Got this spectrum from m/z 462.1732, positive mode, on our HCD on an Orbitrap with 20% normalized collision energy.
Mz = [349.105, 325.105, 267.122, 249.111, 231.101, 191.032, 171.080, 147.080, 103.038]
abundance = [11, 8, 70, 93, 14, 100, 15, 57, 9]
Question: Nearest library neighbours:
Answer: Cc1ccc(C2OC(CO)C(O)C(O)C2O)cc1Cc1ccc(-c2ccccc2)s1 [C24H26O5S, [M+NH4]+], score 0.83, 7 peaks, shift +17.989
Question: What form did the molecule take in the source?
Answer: [M+NH4]+
Question: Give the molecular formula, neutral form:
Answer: C24H25FO5S
Question: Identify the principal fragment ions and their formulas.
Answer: 249.111 C14H17O4+, 231.101 C14H15O3+, 191.032 C11H8FS+, 171.080 C12H11O+, 147.080 C10H11O+
Question: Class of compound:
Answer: Organooxygen compounds / Carbohydrates and carbohydrate conjugates
Question: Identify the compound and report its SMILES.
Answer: c1cc(F)ccc1-c1ccc(Cc2cc(C3OC(CO)C(O)C(O)C3O)ccc2C)s1
Question: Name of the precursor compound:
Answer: Canagliflozin
